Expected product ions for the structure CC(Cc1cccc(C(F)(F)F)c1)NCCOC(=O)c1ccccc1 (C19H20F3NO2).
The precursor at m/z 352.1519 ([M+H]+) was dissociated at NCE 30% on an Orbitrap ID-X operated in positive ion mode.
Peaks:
44.0494	16
105.0333	31
149.0594	76
159.0414	27
187.0727	15
230.1147	100
